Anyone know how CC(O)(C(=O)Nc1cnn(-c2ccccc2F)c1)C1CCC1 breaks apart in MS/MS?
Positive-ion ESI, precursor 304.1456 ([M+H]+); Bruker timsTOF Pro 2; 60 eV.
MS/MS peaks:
intense | 95.0295 [C6H4F+], 102.0344, 122.0406, 124.0532, 129.0451, 149.0513
moderate | 79.0549, 98.0718, 130.0421, 134.0402, 161.0512 [C9H6FN2+], 204.0568 [C10H7FN3O+]
Collision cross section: 176.3
